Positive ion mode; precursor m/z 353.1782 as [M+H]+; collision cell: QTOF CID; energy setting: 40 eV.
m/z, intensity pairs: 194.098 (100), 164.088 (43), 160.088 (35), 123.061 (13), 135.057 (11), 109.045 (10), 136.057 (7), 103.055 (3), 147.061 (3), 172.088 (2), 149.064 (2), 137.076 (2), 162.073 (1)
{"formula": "C20H21FN4O", "smiles": "Cn1c(CN2CCOC(c3ccc(F)cc3)C2)nnc1-c1ccccc1"}
